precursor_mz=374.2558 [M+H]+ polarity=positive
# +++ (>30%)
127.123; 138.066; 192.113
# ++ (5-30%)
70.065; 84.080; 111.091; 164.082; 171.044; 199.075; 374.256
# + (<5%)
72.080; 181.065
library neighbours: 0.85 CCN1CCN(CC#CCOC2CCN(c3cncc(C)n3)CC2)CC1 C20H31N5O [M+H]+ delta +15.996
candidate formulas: C11H33FN9O2P (+1.7 ppm), C20H31N5O2 (+2.0 ppm), C18H36N3O3P (-2.4 ppm), C19H36ClN3O2 (-2.9 ppm); 11 CHNOPSFCl formulas within 5 ppm
formula: C20H31N5O2
fragments: 192.113 C10H14N3O+; 164.082 C8H10N3O+; 138.066 C6H8N3O+; 127.123 C7H15N2+; 84.080 C5H10N+
rdbe: 8
smiles: n1ccn(C)c(=O)c1N1CCC(OCC#CCN2CCN(CC)CC2)CC1
instrument: Orbitrap ID-X
collision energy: 45% (normalized)
